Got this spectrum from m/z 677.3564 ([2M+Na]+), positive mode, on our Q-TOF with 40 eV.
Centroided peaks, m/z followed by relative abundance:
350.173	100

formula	C20H25NO3
precursor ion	C40H50N2NaO6+
fragments	350.173 C20H25NNaO3+
rdbe	9
